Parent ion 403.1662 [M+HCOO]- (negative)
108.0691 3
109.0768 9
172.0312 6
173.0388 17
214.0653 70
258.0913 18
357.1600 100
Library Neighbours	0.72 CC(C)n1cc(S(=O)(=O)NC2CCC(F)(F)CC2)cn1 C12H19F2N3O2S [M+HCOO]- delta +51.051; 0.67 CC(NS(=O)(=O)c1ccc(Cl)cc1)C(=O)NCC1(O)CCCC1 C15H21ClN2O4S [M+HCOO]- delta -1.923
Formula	C15H26N4O4S
Smiles	CCC(C)NC(=O)Cn1nc(C)c(S(=O)(=O)N2CCOCC2)c1C
Instrument	Bruker timsTOF Pro 2
Collision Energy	20/40/60 eV combined
Ccs	193.4
